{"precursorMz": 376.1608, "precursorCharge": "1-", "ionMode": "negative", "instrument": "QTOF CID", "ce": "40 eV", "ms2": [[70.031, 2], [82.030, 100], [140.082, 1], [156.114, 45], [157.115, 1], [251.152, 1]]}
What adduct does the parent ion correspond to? [M-H]-
Chemical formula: C15H22F3N5O3
Annotated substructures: amide, imide, tertiary amine, urea, piperazine, trifluoromethyl
Resolved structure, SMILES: C(=O)(NC(=O)NCC(F)(F)F)C(C)N1CCN(Cc2cc(C)on2)CC1
